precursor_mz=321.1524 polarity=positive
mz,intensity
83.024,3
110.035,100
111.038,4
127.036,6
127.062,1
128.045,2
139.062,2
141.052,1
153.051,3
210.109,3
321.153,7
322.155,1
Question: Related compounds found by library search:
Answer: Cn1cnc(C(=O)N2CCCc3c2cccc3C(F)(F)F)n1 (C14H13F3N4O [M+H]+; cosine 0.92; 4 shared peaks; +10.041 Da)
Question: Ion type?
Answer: [M+H]+
Question: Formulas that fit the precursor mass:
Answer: C16H18F2N4O (+0.8 ppm), C18H24O3S (+1.6 ppm), C15H23ClF2N2O (-4.9 ppm); 40 CHNOPSFCl formulas within 10 ppm
Question: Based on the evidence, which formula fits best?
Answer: C16H18F2N4O
Question: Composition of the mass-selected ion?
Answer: C16H19F2N4O+
Question: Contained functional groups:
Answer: amide; benzene ring; piperidine; aryl fluoride
Question: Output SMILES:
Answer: Cn1cnc(C(=O)N2CCC(Cc3cc(F)ccc3F)CC2)n1
Question: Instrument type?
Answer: Bruker timsTOF Pro 2
Question: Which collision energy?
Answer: 40 eV
Question: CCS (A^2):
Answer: 175.8
